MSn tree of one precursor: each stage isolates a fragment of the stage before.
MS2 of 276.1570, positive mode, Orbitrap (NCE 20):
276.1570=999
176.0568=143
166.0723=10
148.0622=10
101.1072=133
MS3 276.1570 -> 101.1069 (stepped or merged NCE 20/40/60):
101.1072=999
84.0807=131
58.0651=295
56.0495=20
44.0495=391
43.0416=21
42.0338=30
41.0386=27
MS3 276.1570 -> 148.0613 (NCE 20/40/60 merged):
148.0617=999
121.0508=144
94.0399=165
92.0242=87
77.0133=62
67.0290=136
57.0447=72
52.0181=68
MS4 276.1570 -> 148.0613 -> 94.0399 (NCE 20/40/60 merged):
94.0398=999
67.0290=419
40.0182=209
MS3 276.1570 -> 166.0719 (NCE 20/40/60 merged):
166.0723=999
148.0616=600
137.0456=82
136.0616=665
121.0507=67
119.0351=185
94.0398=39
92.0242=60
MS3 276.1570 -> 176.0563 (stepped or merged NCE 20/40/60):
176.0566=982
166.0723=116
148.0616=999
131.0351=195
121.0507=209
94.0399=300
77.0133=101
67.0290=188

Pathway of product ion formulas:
C12H18N7O+ -(C7H5N5O)-> C5H13N2+
C12H18N7O+ -(C6H12N2O)-> C6H6N5+ -(C2H2N2)-> C4H4N3+
C12H18N7O+ -(C5H12N2)-> C7H6N5O+
1. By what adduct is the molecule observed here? [M+H]+
2. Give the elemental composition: C12H17N7O
3. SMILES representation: CC1CNCCN1C(=O)Cn1cnc2c(N)ncnc21
